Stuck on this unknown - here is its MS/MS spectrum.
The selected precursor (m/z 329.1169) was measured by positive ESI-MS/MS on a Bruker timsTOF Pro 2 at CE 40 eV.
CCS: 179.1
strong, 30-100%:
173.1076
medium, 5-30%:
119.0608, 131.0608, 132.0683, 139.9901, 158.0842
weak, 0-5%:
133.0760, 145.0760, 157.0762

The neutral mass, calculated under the [M+H]+ assumption, is 329.1169 - 1.0073 = 328.1096 Da.
Note: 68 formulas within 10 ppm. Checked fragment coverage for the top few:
C12H14F2N6O3 +0.2 ppm, 100%
C14H20N2O5S +1.0 ppm, 100%
C17H17ClN4O +1.6 ppm, 100%
C16H17N4O2P +2.2 ppm, 100%
C15H16N6OS -3.1 ppm, 100%
No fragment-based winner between C17H17ClN4O and C12H14F2N6O3; C17H17ClN4O is assigned (+1.6 ppm, RDBE 11).
The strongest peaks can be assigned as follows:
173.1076 C11H13N2+, loss of C6H5ClN2O
158.0842 C10H10N2+, loss of C7H8ClN2O
139.9901 C6H3ClNO+, loss of C11H15N3
133.0760 C8H9N2+, loss of C9H9ClN2O
132.0683 C8H8N2+, loss of C9H10ClN2O
131.0608 C8H7N2+, loss of C9H11ClN2O
119.0608 C7H7N2+, loss of C10H11ClN2O
Possible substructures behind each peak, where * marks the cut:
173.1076 *C(c1nc2ccccc2[nH]1)C(C)C
139.9901 *C(=O)c1ccncc1Cl
133.0760 *C(*)c1nc2ccccc2[nH]1
132.0683 *C(*)c1nc2ccccc2[nH]1
The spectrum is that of N-[(1S)-1-(1H-1,3-benzodiazol-2-yl)-2-methylpropyl]-3-chloropyridine-4-carboxamide, C17H17ClN4O, SMILES O=C(NC(c1nc2ccccc2[nH]1)C(C)C)c1ccncc1Cl.
